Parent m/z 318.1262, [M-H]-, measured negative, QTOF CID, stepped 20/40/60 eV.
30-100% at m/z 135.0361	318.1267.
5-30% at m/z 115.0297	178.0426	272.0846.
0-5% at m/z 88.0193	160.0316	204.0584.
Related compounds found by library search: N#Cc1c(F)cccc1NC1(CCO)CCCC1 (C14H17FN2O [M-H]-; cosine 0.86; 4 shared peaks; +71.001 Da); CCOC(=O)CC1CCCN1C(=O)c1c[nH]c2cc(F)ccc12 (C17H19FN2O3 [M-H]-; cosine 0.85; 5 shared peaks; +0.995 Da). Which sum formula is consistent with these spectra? C16H18FN3O3. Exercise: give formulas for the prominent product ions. 178.0426 C8H5FN3O-; 135.0361 C7H4FN2-; 115.0297 C7H3N2-. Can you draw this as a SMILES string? CCOC(=O)C1CCCN(C(=O)c2c(F)ccc3[nH]cnc23)C1.
